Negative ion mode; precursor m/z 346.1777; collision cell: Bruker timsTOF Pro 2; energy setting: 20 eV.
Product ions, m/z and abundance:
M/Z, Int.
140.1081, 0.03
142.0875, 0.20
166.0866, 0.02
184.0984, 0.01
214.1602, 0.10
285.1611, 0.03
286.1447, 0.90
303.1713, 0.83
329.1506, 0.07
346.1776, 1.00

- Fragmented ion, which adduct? [M-H]-
- Give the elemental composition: C18H25N3O4
- Compound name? 1-[3-(carbamoylamino)-3-(2-methylphenyl)propanoyl]-3-methylpiperidine-2-carboxylic acid
- Identify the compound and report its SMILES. c1ccc(C(CC(=O)N2CCCC(C)C2C(=O)O)NC(N)=O)c(C)c1
